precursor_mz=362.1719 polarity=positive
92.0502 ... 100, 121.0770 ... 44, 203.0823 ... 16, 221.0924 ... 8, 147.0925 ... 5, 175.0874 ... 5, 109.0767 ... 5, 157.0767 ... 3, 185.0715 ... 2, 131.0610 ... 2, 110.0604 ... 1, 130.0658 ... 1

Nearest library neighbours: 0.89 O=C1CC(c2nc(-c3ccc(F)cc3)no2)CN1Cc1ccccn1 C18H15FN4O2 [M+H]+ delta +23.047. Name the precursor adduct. [M+H]+. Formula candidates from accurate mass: C15H24FN3O6 (-0.8 ppm), C18H23N3O5 (+2.4 ppm), C11H26ClF2N7S (+5.3 ppm), C15H27N3O5S (-7.0 ppm), C11H28N3O8P (+8.9 ppm); 63 CHNOPSFCl formulas within 10 ppm. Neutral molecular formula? C18H23N3O5. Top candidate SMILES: O=C(O)CN(C(=O)C1CC(=O)N(Cc2ccccn2)C1)C1CCOCC1. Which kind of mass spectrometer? Bruker timsTOF Pro 2. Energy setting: 60 eV. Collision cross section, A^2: 184.5.
